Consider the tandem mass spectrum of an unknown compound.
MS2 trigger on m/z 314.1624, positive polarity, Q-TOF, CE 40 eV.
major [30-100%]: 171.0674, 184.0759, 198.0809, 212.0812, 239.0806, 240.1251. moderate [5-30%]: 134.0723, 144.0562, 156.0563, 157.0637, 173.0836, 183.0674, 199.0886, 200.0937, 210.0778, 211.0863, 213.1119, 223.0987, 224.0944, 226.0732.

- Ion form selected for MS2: [M+H]+
- Provide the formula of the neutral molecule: C16H19N5O2
- Which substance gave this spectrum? N-[4-(5-amino-4-cyano-1H-pyrazol-1-yl)phenyl]-2-ethoxybutanamide
- Please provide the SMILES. c1nn(-c2ccc(NC(=O)C(CC)OCC)cc2)c(N)c1C#N
